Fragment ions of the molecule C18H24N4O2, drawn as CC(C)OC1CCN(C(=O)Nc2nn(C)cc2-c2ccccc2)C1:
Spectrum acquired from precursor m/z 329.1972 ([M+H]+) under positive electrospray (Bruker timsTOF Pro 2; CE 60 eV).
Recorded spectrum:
strong (>30%): 70.065 [C4H8N+] 130.065
medium (5-30%): 68.050 [C4H6N+] 77.039 [C6H5+] 88.076 [C4H10NO+] 103.054 104.049 114.034 117.057 128.050 [C9H6N+] 132.045 141.045 [C9H5N2+] 142.053 [C9H6N2+] 155.061 [C10H7N2+] 157.076 [C10H9N2+] 167.048 168.033 [C10H4N2O+] 182.071 [C11H8N3+] 185.059 200.083 [C11H10N3O+]
